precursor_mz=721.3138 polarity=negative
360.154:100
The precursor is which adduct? [2M-H]-. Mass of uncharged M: 361.1602. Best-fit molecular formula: C19H21F2N3O2. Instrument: Bruker timsTOF Pro 2. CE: 20/40/60 eV combined. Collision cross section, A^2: 265.3.
